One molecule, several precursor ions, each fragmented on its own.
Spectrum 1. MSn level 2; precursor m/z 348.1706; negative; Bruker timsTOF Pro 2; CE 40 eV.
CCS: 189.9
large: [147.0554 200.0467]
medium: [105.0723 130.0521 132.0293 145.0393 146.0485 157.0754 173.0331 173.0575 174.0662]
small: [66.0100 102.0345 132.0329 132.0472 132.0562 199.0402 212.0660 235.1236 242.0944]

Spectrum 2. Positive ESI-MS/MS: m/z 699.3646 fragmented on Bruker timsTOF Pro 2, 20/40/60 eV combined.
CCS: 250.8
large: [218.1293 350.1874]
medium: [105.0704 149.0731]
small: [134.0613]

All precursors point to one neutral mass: 349.1779 from 348.1706 as [M-H]-; 349.1787 from 699.3646 as [2M+H]+.
Question: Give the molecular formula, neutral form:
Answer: C21H23N3O2
Question: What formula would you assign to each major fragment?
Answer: from the [M-H]- precursor, 200.0467 C10H6N3O2-, 174.0662 C9H8N3O-, 157.0754 C10H9N2-, 130.0521 C8H6N2-, 105.0723 C8H9-
Question: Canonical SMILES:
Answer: Cc1ccc(CC(=O)Nc2c(C)cccc2-c2nc(C(C)C)no2)cc1
